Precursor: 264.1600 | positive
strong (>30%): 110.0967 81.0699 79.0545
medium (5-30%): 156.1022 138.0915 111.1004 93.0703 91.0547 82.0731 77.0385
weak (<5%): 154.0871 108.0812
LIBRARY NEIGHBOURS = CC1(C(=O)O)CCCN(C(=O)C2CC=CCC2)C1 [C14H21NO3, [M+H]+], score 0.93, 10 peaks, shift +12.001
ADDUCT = [M+H]+
NEUTRAL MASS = 263.1521
FORMULA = C15H21NO3
PRECURSOR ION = C15H22NO3+
FRAGMENTS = 110.0967 C7H12N+; 81.0699 C6H9+; 79.0545 C6H7+
SMILES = O=C(C1CC2CC2C1)N1CC2CCCC2(C(=O)O)C1
INSTRUMENT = Bruker timsTOF Pro 2
COLLISION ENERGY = 40 eV
CCS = 158.7
